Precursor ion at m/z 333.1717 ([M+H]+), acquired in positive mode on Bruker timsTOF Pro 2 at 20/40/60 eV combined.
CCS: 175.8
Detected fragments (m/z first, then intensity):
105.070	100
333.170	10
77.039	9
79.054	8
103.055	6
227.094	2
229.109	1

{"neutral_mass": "332.1637", "diagnostic_ions": "77.039 = phenyl", "formula": "C20H20N4O", "groups": "amide, benzene ring, pyridine", "smiles": "Cc1cnc(C(=O)N(Cc2ccccn2)Cc2ccccc2C)cn1"}
